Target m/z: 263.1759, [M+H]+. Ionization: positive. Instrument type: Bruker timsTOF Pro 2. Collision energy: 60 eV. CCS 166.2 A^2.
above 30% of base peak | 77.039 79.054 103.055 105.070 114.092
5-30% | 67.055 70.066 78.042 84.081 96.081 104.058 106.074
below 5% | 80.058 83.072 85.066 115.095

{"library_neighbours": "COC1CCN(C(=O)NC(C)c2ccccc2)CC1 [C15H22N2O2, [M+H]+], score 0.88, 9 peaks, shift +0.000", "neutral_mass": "262.1681", "formula": "C15H22N2O2", "fragments": "114.092 C6H12NO+, 105.070 C8H9+, 103.055 C8H7+, 79.054 C6H7+, 77.039 C6H5+", "name": "2-[(2S)-2-(hydroxymethyl)pyrrolidin-1-yl]-N-(1-phenylethyl)acetamide", "smiles": "c1cccc(C(C)NC(=O)CN2CCCC2CO)c1"}
